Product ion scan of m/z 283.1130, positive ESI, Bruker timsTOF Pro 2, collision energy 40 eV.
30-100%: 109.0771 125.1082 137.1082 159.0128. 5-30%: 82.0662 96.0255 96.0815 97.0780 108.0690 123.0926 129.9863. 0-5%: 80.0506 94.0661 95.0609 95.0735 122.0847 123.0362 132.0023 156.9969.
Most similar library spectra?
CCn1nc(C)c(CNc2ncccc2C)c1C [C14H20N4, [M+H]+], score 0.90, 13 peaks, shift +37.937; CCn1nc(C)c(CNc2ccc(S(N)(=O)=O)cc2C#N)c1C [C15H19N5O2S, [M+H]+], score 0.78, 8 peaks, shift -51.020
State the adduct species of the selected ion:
[M+H]+
What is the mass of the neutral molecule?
282.1048
Which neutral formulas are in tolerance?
C11H15FN6S (-2.0 ppm), C9H18N2O8 (-2.1 ppm), C13H16ClFN4 (+3.4 ppm), C10H14N6O4 (-6.8 ppm), C12H20ClFO4 (+8.2 ppm); 30 CHNOPSFCl formulas within 10 ppm
What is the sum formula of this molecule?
C13H16ClFN4
Top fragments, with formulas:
159.0128 C6H5ClFN2+, 137.1082 C8H13N2+, 129.9863 C5H2ClFN+, 125.1082 C7H13N2+, 123.0926 C7H11N2+, 109.0771 C6H9N2+, 108.0690 C6H8N2+, 97.0780 C5H9N2+
What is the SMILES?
CCn1nc(C)c(CNc2ncc(F)cc2Cl)c1C
Substance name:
3-chloro-N-[(1-ethyl-3,5-dimethyl-1H-pyrazol-4-yl)methyl]-5-fluoropyridin-2-amine
